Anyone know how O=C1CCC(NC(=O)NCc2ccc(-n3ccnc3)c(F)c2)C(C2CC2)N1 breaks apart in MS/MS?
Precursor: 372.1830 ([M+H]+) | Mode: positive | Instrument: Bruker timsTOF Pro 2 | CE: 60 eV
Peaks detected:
**30-100%** 148.056,176.075,218.073
**5-30%** 77.038,93.070,110.097,138.092,156.068,163.066,175.067,192.093
**0-5%** 91.054
